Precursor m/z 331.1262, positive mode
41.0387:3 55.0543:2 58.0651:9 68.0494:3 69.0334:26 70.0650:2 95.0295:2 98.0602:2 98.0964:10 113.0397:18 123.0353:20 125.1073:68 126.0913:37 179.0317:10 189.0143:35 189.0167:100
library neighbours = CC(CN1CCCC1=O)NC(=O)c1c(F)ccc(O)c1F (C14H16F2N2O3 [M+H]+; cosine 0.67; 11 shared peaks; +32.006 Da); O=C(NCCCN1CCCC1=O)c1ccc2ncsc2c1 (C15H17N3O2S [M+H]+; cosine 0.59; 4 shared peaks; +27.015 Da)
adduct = [M+H]+
candidate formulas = C12H22Cl2F2N4 (-0.1 ppm), C15H17F3N2O3 (-0.6 ppm), C12H24ClFN2O3S (+2.7 ppm), C11H24FN2O4PS (+3.3 ppm), C10H20F2N4O4S (+4.8 ppm); 36 CHNOPSFCl formulas within 5 ppm
formula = C15H17F3N2O3
smiles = CC(CN1CCCC1=O)NC(=O)c1ccc(OC(F)(F)F)cc1
instrument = Orbitrap ID-X
collision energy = NCE 60
